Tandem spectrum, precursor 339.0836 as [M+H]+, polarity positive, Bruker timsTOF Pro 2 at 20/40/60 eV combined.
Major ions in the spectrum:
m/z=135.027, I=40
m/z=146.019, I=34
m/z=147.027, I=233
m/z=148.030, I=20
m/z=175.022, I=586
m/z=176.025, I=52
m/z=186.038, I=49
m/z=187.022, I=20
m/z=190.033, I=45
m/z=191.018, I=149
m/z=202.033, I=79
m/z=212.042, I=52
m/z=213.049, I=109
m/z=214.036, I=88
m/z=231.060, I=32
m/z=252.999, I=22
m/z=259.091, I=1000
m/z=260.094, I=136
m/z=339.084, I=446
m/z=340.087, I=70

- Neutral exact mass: 338.0759
- Give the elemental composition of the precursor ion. C15H19N2O3S2+
- Which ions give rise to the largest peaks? 259.091 C14H15N2OS+, 213.049 C12H9N2S+, 202.033 C11H8NOS+, 175.022 C10H7OS+, 147.027 C9H7S+
- Looking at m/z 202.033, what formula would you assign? C11H8NOS+
- Proposed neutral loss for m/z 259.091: CH4O2S
- What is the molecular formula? C15H18N2O3S2
- Rings/DBs: 8
- Contained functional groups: amide; primary amine; benzene ring; pyrrolidine; thiophene
- Structure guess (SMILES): c1cccc2sc(C(=O)N3CCC(N)C3)c(CS(C)(=O)=O)c12
- Identified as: 1-[3-(methanesulfonylmethyl)-1-benzothiophene-2-carbonyl]pyrrolidin-3-amine
